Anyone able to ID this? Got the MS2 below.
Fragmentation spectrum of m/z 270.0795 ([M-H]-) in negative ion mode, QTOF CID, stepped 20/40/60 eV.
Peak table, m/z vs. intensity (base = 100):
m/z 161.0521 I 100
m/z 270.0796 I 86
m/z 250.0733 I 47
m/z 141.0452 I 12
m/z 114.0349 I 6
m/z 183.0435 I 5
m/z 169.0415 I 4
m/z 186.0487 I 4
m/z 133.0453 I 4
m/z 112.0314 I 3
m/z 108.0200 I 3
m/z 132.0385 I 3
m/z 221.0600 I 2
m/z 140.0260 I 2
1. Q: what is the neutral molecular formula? C13H10FN5O
2. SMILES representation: O=C(Nc1cn[nH]c1)c1c[nH]nc1-c1ccccc1F
